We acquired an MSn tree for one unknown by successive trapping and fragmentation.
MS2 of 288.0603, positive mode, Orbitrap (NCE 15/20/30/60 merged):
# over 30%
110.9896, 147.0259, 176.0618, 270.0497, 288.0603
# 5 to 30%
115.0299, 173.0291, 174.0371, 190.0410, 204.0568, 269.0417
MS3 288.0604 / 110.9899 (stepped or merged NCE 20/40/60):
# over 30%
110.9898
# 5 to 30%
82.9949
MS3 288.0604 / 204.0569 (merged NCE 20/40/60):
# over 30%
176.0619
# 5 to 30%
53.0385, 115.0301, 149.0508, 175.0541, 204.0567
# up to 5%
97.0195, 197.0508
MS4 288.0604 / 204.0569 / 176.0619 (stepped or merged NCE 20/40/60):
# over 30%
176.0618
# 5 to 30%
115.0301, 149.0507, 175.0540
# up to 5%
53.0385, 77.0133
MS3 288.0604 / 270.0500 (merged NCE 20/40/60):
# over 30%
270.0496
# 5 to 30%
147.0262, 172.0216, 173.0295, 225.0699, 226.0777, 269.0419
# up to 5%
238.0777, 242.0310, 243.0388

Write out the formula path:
C14H11FN3OS+, minus C4H4S gives C10H7FN3O+, minus CO gives C9H7FN3+
C14H11FN3OS+, minus H2O gives C14H9FN3S+
- Adduct: [M+H-H2O]+
- Write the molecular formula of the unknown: C14H12FN3O2S
- What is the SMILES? OC(CNc1ncc(F)cn1)c1ccc(-c2cccs2)o1
